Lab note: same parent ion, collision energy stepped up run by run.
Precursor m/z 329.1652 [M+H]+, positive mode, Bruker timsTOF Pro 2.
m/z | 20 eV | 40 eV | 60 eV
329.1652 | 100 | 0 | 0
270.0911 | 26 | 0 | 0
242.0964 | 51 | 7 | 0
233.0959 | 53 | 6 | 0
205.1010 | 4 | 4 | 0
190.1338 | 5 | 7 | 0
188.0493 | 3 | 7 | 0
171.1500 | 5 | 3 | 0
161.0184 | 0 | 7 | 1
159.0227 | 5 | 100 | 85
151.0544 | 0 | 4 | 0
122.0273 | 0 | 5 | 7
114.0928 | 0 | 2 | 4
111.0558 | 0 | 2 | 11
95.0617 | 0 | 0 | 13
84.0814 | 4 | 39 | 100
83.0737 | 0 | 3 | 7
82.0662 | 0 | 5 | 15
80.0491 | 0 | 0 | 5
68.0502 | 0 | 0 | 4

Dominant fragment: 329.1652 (C14H25N4O3S+) at low energy, 84.0814 (C5H10N+) at high energy.
- Predicted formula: C14H24N4O3S
- What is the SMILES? c1(C)n[nH]c(C)c1S(=O)(=O)N1CCCC(C(=O)N(C)CC)C1
